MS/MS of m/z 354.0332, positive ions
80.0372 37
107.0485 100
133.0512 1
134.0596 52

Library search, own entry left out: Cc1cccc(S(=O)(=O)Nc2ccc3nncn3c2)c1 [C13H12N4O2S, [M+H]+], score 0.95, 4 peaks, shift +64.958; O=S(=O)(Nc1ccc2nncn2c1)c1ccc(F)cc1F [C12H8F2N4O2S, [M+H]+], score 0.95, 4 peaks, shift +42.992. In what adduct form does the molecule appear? [M+H]+. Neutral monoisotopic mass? 353.0252. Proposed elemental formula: C12H11N5O4S2. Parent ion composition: C12H12N5O4S2+. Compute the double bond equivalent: 10. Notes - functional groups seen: sulfonamide, benzene ring, pyridine. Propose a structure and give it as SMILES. NS(=O)(=O)c1ccc(S(=O)(=O)Nc2ccc3nncn3c2)cc1. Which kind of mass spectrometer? Bruker timsTOF Pro 2. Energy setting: 60 eV. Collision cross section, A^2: 182.9.
